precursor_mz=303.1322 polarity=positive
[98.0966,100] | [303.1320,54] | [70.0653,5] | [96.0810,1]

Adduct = [M+H]+
Neutral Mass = 302.1242
Candidate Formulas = C7H17F3N8S (+0.1 ppm), C14H17F3N2O2 (+2.4 ppm), C12H14N8O2 (+3.2 ppm), C14H20F2N2OS (-5.0 ppm), C14H23ClN2OS (+9.8 ppm); 38 CHNOPSFCl formulas within 10 ppm
Formula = C14H17F3N2O2
Smiles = O=C(CN1CCCCC1)Nc1ccc(OC(F)(F)F)cc1
Instrument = Bruker timsTOF Pro 2
Collision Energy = stepped 20/40/60 eV
Ccs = 170.4
